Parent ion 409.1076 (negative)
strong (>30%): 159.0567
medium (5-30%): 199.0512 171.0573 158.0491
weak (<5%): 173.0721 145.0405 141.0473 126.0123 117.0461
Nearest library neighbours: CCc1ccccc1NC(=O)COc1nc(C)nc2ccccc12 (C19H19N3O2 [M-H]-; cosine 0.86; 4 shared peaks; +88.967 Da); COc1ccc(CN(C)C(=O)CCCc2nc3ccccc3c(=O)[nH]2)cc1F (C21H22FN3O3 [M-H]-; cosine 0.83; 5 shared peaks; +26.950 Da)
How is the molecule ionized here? [M-H]-
Elemental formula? C21H19ClN4O3
Major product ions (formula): 199.0512 C11H7N2O2-, 171.0573 C10H7N2O-, 159.0567 C9H7N2O-
Substructures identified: amide, lactam, benzene ring, pyrimidine, aryl chloride
Name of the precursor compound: N-[1-(4-chlorophenyl)-2-oxopyrrolidin-3-yl]-2-(2-methyl-4-oxo-3,4-dihydroquinazolin-3-yl)acetamide
Tentative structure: Cc1nc2ccccc2c(=O)n1CC(=O)NC1CCN(c2ccc(Cl)cc2)C1=O
MS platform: Bruker timsTOF Pro 2
Collision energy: 60 eV
Collision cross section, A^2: 196.4
